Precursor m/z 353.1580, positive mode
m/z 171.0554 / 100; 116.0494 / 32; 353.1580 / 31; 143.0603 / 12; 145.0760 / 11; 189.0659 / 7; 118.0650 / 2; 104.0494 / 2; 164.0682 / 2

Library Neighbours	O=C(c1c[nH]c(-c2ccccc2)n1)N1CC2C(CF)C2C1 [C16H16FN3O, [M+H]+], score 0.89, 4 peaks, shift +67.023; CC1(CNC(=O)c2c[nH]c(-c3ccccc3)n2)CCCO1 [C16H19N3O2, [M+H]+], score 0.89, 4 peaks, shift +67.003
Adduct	[M+H]+
Formula	C17H19F3N4O
Fragments	171.0554 C10H7N2O+; 145.0760 C9H9N2+; 143.0603 C9H7N2+
Smiles	C(N1CCC(CNC(=O)c2cncn2-c2ccccc2)C1)C(F)(F)F
Instrument	Orbitrap ID-X
Collision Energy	stepped or merged NCE 20/45/60
